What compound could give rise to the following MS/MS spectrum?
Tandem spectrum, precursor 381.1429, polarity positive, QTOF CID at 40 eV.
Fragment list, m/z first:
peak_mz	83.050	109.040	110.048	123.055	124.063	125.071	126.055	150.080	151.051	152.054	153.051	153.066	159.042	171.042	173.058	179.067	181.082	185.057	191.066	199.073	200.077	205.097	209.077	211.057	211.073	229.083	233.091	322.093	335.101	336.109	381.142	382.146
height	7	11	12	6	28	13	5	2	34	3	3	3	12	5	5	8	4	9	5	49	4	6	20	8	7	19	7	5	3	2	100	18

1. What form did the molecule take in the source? [M+H]+
2. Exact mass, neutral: 380.1348
3. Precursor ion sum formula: C19H20F3N2O3+
4. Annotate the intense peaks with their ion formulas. 229.083 C12H12F3O+; 209.077 C12H11F2O+; 199.073 C11H10F3+; 151.051 C7H7N2O2+; 124.063 C6H8N2O+
5. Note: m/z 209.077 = C12H11F2O+
6. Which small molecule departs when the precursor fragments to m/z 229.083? C7H8N2O2
7. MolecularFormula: C19H19F3N2O3
8. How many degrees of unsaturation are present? 10
9. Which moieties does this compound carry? amide, methoxy, benzene ring, pyridine, trifluoromethyl
10. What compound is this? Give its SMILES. COc1ccc(NC(=O)C2(c3cccc(C(F)(F)F)c3)CCOCC2)cn1
